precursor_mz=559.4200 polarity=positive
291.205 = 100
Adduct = [2M+Na]+
Formula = C15H28N2O2
Fragments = 291.205 C15H28N2NaO2+
Instrument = Bruker timsTOF Pro 2
Collision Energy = 40 eV
Ccs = 240.2
